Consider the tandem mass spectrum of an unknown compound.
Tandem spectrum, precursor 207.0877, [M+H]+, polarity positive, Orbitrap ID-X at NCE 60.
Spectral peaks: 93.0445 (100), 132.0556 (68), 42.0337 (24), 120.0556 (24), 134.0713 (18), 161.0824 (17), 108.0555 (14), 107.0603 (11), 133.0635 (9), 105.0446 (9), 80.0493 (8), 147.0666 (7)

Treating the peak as [M+H]+ leaves a neutral of 207.0877 - 1.0073 = 206.0804 Da.
Against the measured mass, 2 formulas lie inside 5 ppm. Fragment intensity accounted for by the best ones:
C9H10N4O2 +0.2 ppm, 100%
C9H18OS2 +2.5 ppm, 0%
In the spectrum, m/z 93.0445 is attributed to C5H5N2+ from C9H10N4O2, which C9H18OS2 cannot reproduce.
Most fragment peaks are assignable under C9H10N4O2, so it is kept (+0.2 ppm, RDBE 7).
Annotated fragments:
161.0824 C8H9N4+, loss of formic acid (or H2O + CO) (CH2O2)
147.0666 C7H7N4+, loss of acetic acid (C2H4O2)
132.0556 C7H6N3+, loss of C2H5NO2
93.0445 C5H5N2+, loss of C4H6N2O2
Which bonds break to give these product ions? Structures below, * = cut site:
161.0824 *Cn1ccc(-c2cnn(C)c2)n1
147.0666 *n1ccc(-c2cnn(C)c2)n1
Spectrum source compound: Cn1cc(-c2ccn(CC(=O)O)n2)cn1, C9H10N4O2.
